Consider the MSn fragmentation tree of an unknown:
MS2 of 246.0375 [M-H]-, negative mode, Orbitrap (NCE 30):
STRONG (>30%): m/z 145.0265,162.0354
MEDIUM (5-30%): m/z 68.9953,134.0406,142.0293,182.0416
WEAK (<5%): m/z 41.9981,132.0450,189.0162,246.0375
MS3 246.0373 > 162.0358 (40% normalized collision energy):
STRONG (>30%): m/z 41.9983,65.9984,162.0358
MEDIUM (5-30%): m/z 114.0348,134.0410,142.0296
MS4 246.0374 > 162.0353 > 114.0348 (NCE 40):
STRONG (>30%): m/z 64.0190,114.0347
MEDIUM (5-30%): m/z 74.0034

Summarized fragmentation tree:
C10H7F3NO3- -(CH2F2O2)-> C9H5FNO- -(CHFO)-> C8H4N-
Composition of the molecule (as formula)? C10H8F3NO3. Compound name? 2-{[2-(trifluoromethyl)phenyl]formamido}acetic acid. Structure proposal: O=C(O)CNC(=O)c1ccccc1C(F)(F)F.
